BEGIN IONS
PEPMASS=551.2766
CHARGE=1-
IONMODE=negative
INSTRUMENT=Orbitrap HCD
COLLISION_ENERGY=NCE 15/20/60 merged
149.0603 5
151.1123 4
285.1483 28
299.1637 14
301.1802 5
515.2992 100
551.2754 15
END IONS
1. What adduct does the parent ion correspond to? [M+Cl]-
2. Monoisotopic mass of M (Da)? 516.3087
3. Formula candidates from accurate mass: C22H48N2O9S (-1.7 ppm), C18H45ClN10O3S (-2.6 ppm), C30H44O7 (-2.9 ppm), C23H44N6O5S (-4.2 ppm), C31H48O2S2 (-4.6 ppm); 83 CHNOPSFCl formulas within 5 ppm
4. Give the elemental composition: C30H44O7
5. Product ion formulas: 515.2992 C30H43O7-; 301.1802 C19H25O3-; 149.0603 C9H9O2-
6. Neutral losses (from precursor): ClH (hydrogen chloride) to 515.2992
7. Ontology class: Triterpenoids
8. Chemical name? Ganoderic acid A
9. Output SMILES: CC(CC(=O)CC(C)C1CC(O)C2(C)C3=C(C(=O)CC12C)C1(C)CCC(=O)C(C)(C)C1CC3O)C(=O)O
10. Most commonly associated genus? Ganoderma
